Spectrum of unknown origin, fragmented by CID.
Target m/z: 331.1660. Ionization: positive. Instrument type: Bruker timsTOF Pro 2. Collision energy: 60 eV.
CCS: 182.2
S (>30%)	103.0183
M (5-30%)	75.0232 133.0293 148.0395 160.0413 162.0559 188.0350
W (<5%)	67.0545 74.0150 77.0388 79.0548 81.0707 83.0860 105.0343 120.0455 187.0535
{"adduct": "[M+H]+", "neutral_mass": "330.1580", "fragments": "188.0350 C10H6NO3+; 162.0559 C9H8NO2+; 160.0413 C9H6NO2+; 148.0395 C8H6NO2+; 133.0293 C8H5O2+; 120.0455 C7H6NO+; 103.0183 C7H3O+; 75.0232 C6H3+", "formula": "C18H22N2O4", "rdbe": "9", "groups": "amide, imide, benzene ring", "smiles": "C1(=O)c2ccc(C(=O)NC(CC)C3CCOCC3)cc2C(=O)N1C", "name": "2-methyl-N-[1-(oxan-4-yl)propyl]-1,3-dioxo-2,3-dihydro-1H-isoindole-5-carboxamide"}
